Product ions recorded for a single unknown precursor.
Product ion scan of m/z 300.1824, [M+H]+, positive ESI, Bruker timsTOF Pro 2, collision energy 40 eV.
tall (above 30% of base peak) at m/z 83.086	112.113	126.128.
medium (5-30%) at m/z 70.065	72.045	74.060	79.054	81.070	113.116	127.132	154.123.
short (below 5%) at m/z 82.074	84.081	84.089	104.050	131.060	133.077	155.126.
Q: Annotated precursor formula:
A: C16H22N5O+
Q: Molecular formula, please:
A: C16H21N5O
Q: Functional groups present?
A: amide; benzene ring
Q: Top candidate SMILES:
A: c1cccc(-c2nnn(CC(=O)N(C)C3CCCCC3)n2)c1
